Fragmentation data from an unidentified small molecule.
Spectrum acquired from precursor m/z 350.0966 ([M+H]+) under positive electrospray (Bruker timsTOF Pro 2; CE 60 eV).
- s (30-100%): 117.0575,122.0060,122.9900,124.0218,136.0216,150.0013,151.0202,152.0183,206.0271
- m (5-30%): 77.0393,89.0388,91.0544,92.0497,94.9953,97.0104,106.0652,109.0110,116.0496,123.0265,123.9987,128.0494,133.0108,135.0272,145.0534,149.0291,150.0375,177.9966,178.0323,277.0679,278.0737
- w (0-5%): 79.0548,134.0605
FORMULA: C19H15N3O2S
SMILES: O=C1CCSc2ccc(C(=O)Nc3cccc4cccnc34)cc2N1
NAME: 4-oxo-N-(quinolin-8-yl)-2,3,4,5-tetrahydro-1,5-benzothiazepine-7-carboxamide
